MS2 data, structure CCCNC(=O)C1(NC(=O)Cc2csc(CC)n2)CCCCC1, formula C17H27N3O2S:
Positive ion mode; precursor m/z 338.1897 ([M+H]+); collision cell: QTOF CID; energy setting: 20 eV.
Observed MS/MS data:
98.0968 5 C6H12N+
251.1220 100 C13H19N2OS+
253.1192 5
279.1166 28 C14H19N2O2S+
281.1153 2
338.1895 3 C17H28N3O2S+
